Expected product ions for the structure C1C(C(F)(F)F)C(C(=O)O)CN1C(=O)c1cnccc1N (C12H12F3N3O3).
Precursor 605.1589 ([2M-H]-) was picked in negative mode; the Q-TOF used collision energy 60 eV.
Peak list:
m/z	RA	ion
118.0404	96.3	C6H4N3-
136.0509	98.6	C6H6N3O-
183.0431	10.8
198.0676	100.0	C11H8N3O-
218.0738	32.4	C11H9FN3O-
242.0546	4.9	C10H7F3N3O-
CCS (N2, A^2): 223.3
